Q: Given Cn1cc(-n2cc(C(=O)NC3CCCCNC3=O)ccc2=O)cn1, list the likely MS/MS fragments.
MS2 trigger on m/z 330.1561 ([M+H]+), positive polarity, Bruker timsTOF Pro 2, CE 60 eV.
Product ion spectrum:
78.034; 20 <C5H4N+> | 84.081; 97 <C5H10N+> | 95.013; 30 <C5H3O2+> | 105.045; 45 <C6H5N2+> | 106.029; 18 <C6H4NO+> | 108.056; 70 | 119.060; 19 <C7H7N2+> | 122.024; 23 <C6H4NO2+> | 133.040; 36 <C7H5N2O+> | 146.069; 46 | 147.056; 46 <C8H7N2O+> | 159.044; 13 | 161.035; 18 <C8H5N2O2+> | 174.067; 100 <C9H8N3O+> | 175.051; 15 <C9H7N2O2+> | 202.061; 43 <C10H8N3O2+>
